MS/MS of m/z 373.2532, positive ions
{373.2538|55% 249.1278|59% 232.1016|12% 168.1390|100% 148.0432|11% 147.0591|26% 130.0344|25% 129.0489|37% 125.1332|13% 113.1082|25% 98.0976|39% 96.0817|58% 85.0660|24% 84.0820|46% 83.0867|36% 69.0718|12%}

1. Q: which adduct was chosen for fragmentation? [M+H]+
2. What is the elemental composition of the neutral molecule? C19H36N2O3S
3. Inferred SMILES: CC1CC(NC2CCN(S(=O)(=O)C3CCOCC3)CC2)CC(C)(C)C1
4. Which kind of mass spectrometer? Bruker timsTOF Pro 2
5. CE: 40 eV
6. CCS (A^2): 189.9
